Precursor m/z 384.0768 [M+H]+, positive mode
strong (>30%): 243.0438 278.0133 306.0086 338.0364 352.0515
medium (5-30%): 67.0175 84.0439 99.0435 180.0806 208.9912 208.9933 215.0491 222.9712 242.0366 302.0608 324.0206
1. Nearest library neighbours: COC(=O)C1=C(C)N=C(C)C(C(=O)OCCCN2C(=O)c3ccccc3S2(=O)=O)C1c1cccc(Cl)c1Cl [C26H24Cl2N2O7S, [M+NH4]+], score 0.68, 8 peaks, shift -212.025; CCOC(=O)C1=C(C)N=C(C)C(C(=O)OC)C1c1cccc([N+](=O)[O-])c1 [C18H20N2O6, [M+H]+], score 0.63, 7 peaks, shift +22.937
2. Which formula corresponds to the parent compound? C18H19Cl2NO4
3. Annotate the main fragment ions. 352.0515 C17H16Cl2NO3+; 306.0086 C15H10Cl2NO2+; 278.0133 C14H10Cl2NO+; 242.0366 C14H9ClNO+; 208.9912 C11H7Cl2+; 99.0435 C5H7O2+; 84.0439 C4H6NO+; 67.0175 C4H3O+
4. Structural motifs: ester; methoxy; benzene ring; aryl chloride
5. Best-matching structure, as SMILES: CCOC(=O)C1=C(C)NC(C)=C(C(=O)OC)C1c1cccc(Cl)c1Cl
6. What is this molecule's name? felodipine
7. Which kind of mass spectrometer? Orbitrap ID-X, MSn scans merged into one pseudo-MS2
8. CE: stepped or merged NCE 20/30/40/60
